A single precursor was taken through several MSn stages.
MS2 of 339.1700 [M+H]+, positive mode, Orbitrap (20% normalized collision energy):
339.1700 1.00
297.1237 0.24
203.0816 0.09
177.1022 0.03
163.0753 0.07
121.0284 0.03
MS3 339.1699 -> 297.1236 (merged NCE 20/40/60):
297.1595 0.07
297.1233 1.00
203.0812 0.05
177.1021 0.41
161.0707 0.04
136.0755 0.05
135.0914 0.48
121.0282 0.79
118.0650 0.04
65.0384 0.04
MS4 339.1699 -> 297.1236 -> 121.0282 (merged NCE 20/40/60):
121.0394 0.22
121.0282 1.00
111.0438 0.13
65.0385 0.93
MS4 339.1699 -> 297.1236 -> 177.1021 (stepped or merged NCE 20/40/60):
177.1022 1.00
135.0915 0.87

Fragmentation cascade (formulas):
C20H23N2O3+ -(C3H6)-> C17H17N2O3+ -(C10H12N2O)-> C7H5O2+
C20H23N2O3+ -(C3H6)-> C17H17N2O3+ -(C7H4O2)-> C10H13N2O+
{"formula": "C20H22N2O3", "smiles": "O=C(C)N1CCc2ccc(NC(=O)c3ccc(OC(C)C)cc3)cc21"}
